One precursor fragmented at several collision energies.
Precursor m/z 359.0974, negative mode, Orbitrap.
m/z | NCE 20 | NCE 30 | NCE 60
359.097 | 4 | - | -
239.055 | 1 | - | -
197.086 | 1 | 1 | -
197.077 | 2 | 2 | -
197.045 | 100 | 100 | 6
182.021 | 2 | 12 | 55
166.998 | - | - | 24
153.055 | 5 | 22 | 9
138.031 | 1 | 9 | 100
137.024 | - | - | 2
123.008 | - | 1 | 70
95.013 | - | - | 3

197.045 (C9H9O5-) rules the low-energy spectrum, and 138.031 (C7H6O3-) rules the high-energy one.
{"adduct": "[M-H]-", "formula": "C15H20O10", "smiles": "COc1cc(C(=O)O)cc(OC)c1OC1OC(CO)C(O)C(O)C1O", "name": "Glucosyringic acid"}
